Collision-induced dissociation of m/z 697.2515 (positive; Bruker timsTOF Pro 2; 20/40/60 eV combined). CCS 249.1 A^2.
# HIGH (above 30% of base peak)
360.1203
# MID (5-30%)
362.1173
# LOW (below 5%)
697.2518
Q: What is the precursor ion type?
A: [2M+Na]+
Q: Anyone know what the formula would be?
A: C15H20ClN5O2
Q: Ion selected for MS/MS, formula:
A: C30H40Cl2N10NaO4+
Q: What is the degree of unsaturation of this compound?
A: 8
